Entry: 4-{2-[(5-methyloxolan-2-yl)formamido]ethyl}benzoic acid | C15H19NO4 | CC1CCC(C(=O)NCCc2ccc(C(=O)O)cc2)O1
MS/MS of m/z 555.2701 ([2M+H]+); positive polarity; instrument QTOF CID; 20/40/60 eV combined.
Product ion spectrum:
{"mass": [85.0655, 105.0712, 131.0495, 148.0762, 149.0599, 166.0885, 260.1280, 278.1392],
 "y": [30, 3, 13, 2, 5, 11, 30, 100],
 "annotation": ["C5H9O+", "C8H9+", "C9H7O+", "C9H10NO+", "C9H9O2+", "C9H12NO2+", "C15H18NO3+", "C15H20NO4+"]}
